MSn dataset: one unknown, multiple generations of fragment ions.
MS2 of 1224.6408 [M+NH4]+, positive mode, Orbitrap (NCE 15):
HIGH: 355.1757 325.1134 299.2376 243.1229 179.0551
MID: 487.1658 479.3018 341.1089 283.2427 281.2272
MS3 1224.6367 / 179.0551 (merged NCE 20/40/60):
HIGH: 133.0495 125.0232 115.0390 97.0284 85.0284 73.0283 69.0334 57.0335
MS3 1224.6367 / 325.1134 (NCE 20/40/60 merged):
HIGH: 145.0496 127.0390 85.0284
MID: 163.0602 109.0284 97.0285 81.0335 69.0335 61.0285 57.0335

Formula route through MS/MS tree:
C58H98NO26+, minus C52H87NO20 gives C6H11O6+
C58H98NO26+, minus C46H77NO16 gives C12H21O10+
- Formula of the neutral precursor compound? C58H94O26
- Class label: Steroidal glycosides
- NPClassifier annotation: Terpenoids / Steroids
- Structure, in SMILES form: CC=C(C)C(=O)OC1C(C)OC(OC2C(C)OC(OC3CCC4(C)C(=CCC5C4CCC4(C)C(C(C)OC6OC(COC7OC(COC8OC(CO)C(O)C(O)C8O)C(O)C(O)C7O)C(O)C(O)C6O)CCC54O)C3)CC2OC)C(O)C1OC
- What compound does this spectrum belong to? Hoodigoside L
- Typical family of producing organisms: Apocynaceae
